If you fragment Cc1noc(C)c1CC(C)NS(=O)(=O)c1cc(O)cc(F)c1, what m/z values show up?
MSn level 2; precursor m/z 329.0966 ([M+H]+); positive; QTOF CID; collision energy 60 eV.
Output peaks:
Large (>30%): 80.0502 83.0300 [C5H4F+] 81.0578 [C5H7N+] 111.0249 [C6H4FO+] 96.0812 [C6H10N+] 94.0658
Medium (5-30%): 77.0394 95.0733 [C6H9N+]
CCS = 172.7
